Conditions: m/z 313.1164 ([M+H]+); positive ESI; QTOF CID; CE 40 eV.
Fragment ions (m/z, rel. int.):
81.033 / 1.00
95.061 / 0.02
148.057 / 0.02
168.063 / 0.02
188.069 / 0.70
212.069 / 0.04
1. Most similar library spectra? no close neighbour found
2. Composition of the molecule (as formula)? C15H15F3N2O2
3. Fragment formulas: 188.069 C9H9F3N+; 81.033 C5H5O+
4. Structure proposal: O=C(CNc1cccc(CC(F)(F)F)c1)NCc1ccco1
